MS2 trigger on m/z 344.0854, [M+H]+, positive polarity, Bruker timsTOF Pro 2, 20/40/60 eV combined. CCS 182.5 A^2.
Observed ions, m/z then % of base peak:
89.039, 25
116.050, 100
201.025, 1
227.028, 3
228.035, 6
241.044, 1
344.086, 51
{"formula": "C20H13N3OS", "groups": "nitrile; benzene ring; thiophene; pyrimidine", "smiles": "N#Cc1ccc(Cn2cnc3scc(-c4ccccc4)c3c2=O)cc1", "name": "4-({4-oxo-5-phenyl-3H,4H-thieno[2,3-d]pyrimidin-3-yl}methyl)benzonitrile"}
